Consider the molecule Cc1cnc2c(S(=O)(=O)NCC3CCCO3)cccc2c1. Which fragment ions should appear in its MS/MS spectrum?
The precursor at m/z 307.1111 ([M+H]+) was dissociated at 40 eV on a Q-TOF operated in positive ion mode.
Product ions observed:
mass=115.055, height=28
mass=142.066, height=100 [C10H8N+]
mass=190.033, height=6 [C10H8NOS+]
mass=206.028, height=18 [C10H8NO2S+]
mass=223.055, height=2 [C10H11N2O2S+]
